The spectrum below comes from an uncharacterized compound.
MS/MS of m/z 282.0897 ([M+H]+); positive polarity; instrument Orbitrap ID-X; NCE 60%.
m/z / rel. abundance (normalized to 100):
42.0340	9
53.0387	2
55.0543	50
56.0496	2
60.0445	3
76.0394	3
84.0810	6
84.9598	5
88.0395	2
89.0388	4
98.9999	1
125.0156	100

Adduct [M+H]+ -> M = 282.0897 - 1.0073 = 281.0824 Da
Taking C14H16ClNO3 from the 15 candidates at 5 ppm (+2.0 ppm error, RDBE 7).
Formulas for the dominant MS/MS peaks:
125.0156 C7H6Cl+, loss of C7H11NO3; chlorobenzyl
89.0388 C7H5+, loss of C7H12ClNO3
84.0810 C5H10N+, loss of C9H7ClO3
76.0394 C2H6NO2+, loss of C12H11ClO
55.0543 C4H7+, loss of C10H10ClNO3
42.0340 C2H4N+, loss of C12H13ClO3
Assigned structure c1cc(Cl)ccc1CC(=O)N(CC(=O)O)CC1CC1; molecular formula C14H16ClNO3.
